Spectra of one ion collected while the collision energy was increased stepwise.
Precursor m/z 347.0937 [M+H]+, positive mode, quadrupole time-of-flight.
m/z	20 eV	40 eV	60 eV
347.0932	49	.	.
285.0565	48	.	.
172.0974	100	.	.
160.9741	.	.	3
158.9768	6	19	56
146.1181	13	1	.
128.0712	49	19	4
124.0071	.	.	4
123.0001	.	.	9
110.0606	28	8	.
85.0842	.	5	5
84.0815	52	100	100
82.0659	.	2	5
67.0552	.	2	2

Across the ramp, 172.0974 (C8H14NO3+) is the base peak at the low end and 84.0815 (C5H10N+) at the high end.
Molecular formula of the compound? C15H20Cl2N2O3
Enter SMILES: O=C(NCc1ccc(Cl)c(Cl)c1)N1CCCC(OCCO)C1
Known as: N-[(3,4-dichlorophenyl)methyl]-3-(2-hydroxyethoxy)piperidine-1-carboxamide
